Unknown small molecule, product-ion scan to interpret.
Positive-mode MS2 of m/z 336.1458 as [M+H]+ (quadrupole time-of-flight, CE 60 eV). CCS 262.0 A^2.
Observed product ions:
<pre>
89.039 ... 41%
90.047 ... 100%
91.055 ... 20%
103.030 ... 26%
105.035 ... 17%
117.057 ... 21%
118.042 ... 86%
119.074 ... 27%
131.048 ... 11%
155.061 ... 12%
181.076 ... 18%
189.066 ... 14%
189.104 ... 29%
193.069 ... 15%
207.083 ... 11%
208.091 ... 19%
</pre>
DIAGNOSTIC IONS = 105.035 = benzoyl; 91.055 = benzyl/tropylium
FORMULA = C18H17N5O2
GROUPS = amide, lactam, aniline nitrogen, nitrile, benzene ring, pyridine, piperazine
SMILES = N#Cc1ccnc(NCc2ccc(C(=O)N3CCNC(=O)C3)cc2)c1
